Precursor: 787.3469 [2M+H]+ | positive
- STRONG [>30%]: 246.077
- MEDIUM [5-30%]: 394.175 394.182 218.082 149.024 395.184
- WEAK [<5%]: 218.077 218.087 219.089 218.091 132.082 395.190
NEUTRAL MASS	393.1689
FORMULA	C22H23N3O4
FRAGMENTS	394.175 C22H24N3O4+, 218.082 C12H12NO3+, 149.024 C8H5O3+
SMILES	O=C(NCc1ccc2c(c1)CNC2)C1CCCN1C(=O)c1ccc2c(c1)OCO2
NAME	1-(1,3-dioxaindane-5-carbonyl)-N-[(2,3-dihydro-1H-isoindol-5-yl)methyl]pyrrolidine-2-carboxamide
INSTRUMENT	Bruker timsTOF Pro 2
COLLISION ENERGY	40 eV
CCS	269.4
